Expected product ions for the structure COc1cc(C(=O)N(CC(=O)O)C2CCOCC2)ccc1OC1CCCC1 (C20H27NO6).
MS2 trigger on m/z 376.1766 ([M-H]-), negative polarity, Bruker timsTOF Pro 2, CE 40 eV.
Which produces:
# moderate (5-30%)
122.038 [C7H6O2-] 163.028 215.096 [C13H13NO2-] 248.093 [C13H14NO4-] 248.130 [C14H18NO3-] 316.157 [C18H22NO4-]
# major (above 30% of base peak)
178.052 [C9H8NO3-] 191.109 [C12H15O2-]
CCS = 199.2
